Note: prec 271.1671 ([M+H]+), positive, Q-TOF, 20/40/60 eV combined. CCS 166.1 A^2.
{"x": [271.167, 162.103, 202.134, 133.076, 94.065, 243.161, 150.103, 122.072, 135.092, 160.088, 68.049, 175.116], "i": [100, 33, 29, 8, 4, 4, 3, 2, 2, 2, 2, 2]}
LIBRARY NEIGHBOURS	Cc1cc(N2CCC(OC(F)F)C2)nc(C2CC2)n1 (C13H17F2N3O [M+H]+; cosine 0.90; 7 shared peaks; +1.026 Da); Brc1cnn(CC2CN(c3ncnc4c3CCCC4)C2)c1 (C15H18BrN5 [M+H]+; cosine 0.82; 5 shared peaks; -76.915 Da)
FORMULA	C14H18N6
FRAGMENTS	202.134 C12H16N3+, 162.103 C9H12N3+, 133.076 C8H9N2+
GROUPS	pyrrolidine, pyrimidine
SMILES	Cc1cc(N2CCC(c3nnc[nH]3)C2)nc(C2CC2)n1
NAME	2-cyclopropyl-4-methyl-6-[3-(4H-1,2,4-triazol-3-yl)pyrrolidin-1-yl]pyrimidine
